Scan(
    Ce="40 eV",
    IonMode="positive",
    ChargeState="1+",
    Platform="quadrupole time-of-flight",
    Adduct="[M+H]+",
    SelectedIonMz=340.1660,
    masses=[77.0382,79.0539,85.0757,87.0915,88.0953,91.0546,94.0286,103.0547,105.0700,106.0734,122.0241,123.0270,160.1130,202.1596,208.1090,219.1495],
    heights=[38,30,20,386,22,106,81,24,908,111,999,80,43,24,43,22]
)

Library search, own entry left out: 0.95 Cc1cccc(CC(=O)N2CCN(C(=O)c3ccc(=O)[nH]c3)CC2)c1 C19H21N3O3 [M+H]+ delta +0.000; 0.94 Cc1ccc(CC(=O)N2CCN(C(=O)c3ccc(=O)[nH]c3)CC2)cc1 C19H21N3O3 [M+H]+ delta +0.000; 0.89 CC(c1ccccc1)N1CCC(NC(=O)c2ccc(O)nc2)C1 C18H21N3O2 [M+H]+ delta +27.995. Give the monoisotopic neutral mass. 339.1583. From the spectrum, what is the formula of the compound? C19H21N3O3. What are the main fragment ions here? 122.0241 C6H4NO2+; 105.0700 C8H9+; 87.0915 C4H11N2+. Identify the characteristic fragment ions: 91.0546 = benzyl/tropylium, 77.0382 = phenyl. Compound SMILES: Cc1ccccc1CC(=O)N1CCN(C(=O)c2ccc(=O)[nH]c2)CC1.
